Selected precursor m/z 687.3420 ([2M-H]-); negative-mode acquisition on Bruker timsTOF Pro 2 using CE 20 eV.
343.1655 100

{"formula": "C19H24N2O4", "precursor_ion": "C38H47N4O8-", "fragments": "343.1655 C19H23N2O4-"}
